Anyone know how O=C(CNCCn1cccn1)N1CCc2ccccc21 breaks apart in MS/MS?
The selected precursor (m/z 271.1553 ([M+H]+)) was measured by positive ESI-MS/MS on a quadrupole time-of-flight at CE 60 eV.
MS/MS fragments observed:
m/z (Th):
132.0812 117.0577 120.0812 130.0661 118.0651 115.0545 95.0605 105.0701 131.0728 103.0551 91.0548 77.0389
I:
100 87 32 27 25 25 24 19 16 16 15 11
ann:
[C9H10N+] [C8H7N+] [C8H10N+] [C9H8N+] [C8H8N+] - [C5H7N2+] [C8H9+] [C9H9N+] [C8H7+] [C7H7+] [C6H5+]
